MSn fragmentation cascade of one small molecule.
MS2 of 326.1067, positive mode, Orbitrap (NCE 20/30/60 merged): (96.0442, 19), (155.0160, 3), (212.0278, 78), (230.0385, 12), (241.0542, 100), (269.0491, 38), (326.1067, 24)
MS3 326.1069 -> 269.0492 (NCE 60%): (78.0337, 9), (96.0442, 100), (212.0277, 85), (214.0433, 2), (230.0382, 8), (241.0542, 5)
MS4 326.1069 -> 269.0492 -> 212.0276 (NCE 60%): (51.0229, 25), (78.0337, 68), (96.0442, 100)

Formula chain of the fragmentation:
C16H16N5OS+ -(C3H7N)-> C13H9N4OS+ -(C2H3NO)-> C11H6N3S+
1. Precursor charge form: [M+H]+
2. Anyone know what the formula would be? C16H15N5OS
3. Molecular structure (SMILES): O=C(CNc1nc(-c2ccccn2)nc2sccc12)NC1CC1
